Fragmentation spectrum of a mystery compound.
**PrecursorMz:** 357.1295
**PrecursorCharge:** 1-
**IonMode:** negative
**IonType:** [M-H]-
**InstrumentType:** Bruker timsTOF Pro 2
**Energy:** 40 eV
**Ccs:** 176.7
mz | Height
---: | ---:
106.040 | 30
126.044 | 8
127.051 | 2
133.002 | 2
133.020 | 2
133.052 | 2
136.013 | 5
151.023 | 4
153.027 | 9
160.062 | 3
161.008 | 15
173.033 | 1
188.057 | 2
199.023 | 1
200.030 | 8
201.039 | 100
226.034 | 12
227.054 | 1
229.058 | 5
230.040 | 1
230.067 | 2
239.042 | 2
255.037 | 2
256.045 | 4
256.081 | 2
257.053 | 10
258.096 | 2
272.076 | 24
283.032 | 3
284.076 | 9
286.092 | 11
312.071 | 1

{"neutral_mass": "358.1365", "formula": "C14H17F3N6O2", "groups": "amide, pyrimidine, trifluoromethyl", "smiles": "CCNC(=O)CN(CC)C(=O)c1cc(C)nc2nc(C(F)(F)F)nn12"}
